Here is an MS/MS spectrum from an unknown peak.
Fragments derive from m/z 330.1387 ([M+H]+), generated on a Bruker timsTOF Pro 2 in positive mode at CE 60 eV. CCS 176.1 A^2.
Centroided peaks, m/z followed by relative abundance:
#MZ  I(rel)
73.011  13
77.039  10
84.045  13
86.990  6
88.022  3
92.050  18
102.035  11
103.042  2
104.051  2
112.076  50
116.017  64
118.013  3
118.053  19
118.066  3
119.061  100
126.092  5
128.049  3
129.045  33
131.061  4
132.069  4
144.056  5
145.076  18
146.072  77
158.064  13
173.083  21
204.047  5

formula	C16H19N5OS
smiles	CC(C)N1CCC(Sc2nnc3n(C)c4ccccc4n23)C1=O
